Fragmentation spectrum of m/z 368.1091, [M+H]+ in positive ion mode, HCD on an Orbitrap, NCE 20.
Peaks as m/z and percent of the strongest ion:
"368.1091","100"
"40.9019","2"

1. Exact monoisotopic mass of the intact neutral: 367.1024
2. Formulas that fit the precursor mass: C16H21N3O3S2 (-1.7 ppm), C9H24ClFN5O3PS (+2.2 ppm), C16H24ClF2NS2 (+3.1 ppm); 58 CHNOPSFCl formulas within 5 ppm
3. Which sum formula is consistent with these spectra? C16H21N3O3S2
